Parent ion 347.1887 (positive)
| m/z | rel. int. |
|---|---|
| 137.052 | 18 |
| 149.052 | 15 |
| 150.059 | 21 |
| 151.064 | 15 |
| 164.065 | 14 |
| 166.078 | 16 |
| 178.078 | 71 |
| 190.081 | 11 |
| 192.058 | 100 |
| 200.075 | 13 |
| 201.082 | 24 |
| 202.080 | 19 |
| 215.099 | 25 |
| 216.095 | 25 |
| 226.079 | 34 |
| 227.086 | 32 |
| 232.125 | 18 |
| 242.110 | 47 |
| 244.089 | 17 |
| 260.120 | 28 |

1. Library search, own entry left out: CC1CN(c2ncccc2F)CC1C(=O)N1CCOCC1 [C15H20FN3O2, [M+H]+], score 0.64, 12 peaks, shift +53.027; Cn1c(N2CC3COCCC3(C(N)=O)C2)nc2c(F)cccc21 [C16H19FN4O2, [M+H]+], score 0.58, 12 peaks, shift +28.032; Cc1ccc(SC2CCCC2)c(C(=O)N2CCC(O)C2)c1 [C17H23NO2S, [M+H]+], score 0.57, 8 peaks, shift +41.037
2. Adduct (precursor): [M+H]+
3. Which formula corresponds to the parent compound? C18H23FN4O2
4. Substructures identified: amide; benzene ring; morpholine; pyrrolidine; imidazole; aryl fluoride
5. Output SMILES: CC1CN(c2nc3c(F)cccc3n2C)CC1C(=O)N1CCOCC1
6. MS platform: Bruker timsTOF Pro 2
7. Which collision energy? 60 eV
8. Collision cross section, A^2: 178.8
